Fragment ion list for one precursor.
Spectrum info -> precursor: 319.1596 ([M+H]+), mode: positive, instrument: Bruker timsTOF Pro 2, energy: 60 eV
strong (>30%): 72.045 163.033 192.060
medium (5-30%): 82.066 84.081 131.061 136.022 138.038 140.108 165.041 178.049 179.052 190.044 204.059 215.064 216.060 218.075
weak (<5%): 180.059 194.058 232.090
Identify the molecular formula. C16H22N4OS
2D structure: Cc1sc2ncnc(N3CCC(C(=O)N(C)C)CC3)c2c1C
State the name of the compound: 1-{5,6-dimethylthieno[2,3-d]pyrimidin-4-yl}-N,N-dimethylpiperidine-4-carboxamide
